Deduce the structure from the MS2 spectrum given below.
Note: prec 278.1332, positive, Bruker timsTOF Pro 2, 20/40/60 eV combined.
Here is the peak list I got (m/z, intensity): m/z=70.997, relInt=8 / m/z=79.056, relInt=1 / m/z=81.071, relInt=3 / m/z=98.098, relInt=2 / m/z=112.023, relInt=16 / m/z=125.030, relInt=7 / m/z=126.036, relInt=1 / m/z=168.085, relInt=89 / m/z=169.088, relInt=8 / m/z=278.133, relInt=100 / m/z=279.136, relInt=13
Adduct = [M+H]+
Neutral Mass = 277.1249
Precursor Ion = C14H20N3OS+
Fragments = 168.085 C9H14NS+; 125.030 C6H7NS+; 112.023 C5H6NS+
Formula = C14H19N3OS
Rdbe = 7
Groups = thiazole
Smiles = Cc1ccc(=O)n(Cc2csc(CCC(C)C)n2)n1
Name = 6-methyl-2-{[2-(3-methylbutyl)-1,3-thiazol-4-yl]methyl}-2,3-dihydropyridazin-3-one
